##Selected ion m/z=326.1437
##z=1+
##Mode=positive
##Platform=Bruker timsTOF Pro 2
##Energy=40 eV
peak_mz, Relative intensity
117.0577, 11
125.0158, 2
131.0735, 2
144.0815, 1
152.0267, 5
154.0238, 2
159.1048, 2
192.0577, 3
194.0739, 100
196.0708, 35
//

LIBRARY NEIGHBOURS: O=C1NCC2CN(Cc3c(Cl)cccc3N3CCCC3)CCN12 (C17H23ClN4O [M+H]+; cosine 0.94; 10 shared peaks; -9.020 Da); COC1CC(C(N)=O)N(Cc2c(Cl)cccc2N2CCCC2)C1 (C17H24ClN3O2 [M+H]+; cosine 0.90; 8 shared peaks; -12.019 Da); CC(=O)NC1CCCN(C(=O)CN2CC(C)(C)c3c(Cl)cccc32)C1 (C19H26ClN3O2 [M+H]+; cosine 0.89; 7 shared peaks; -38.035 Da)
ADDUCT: [M+H]+
FORMULA: C16H21ClFN3O
FRAGMENTS: 192.0577 C11H11ClN+; 152.0267 C8H7ClN+; 117.0577 C8H7N+
GROUPS: amide; tertiary amine; aniline nitrogen; benzene ring; pyrrolidine; aryl chloride
SMILES: NC(=O)C1CC(F)CN1Cc1c(Cl)cccc1N1CCCC1
